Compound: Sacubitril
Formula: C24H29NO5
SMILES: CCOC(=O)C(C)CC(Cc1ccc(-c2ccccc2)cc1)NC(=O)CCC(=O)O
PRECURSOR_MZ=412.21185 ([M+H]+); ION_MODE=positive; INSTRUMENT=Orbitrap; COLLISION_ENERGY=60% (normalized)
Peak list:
#1 55.01765;4
#2 69.03320;3
#3 69.06960;8
#4 73.02813;3
#5 98.05975;11
#6 101.02303;3
#7 165.06959;39
#8 167.08521;41
#9 178.07745;71
#10 179.08527;20
#11 191.08539;2
#12 192.09306;2
#13 193.10080;100
#14 221.13229;4
#15 266.15344;5
